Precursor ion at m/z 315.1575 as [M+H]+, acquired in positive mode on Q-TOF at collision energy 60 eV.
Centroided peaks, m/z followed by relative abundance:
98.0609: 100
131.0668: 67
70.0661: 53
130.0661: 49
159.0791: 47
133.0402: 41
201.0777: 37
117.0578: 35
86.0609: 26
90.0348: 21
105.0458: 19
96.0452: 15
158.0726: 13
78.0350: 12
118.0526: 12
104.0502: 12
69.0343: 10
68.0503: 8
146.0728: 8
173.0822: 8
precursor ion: C15H19N6O2+
formula: C15H18N6O2
groups: amide, urea, pyridine, pyrrolidine, pyrazole
smiles: NC(=O)C1CCN(C(=O)NCc2ccnc(-n3cccn3)c2)C1
